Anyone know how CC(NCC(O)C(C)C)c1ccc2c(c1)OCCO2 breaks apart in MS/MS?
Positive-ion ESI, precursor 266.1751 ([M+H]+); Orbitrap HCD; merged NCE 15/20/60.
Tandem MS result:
strong (>30%): 91.054 [C7H7+] 163.075 [C10H11O2+]
medium (5-30%): 107.049 [C7H7O+] 119.049 [C8H7O+]
weak (<5%): 65.038 [C5H5+] 104.107 [C5H14NO+] 117.070 [C9H9+] 137.060 [C8H9O2+]
